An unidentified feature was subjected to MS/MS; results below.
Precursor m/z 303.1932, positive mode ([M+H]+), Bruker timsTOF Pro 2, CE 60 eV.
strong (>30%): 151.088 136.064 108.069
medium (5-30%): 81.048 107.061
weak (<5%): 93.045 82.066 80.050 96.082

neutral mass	302.1855
precursor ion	C15H23N6O+
formula	C15H22N6O
rdbe	8
smiles	N1(C(=O)c2cc(C(C)C)n(C)n2)CCCCC1c1nc[nH]n1
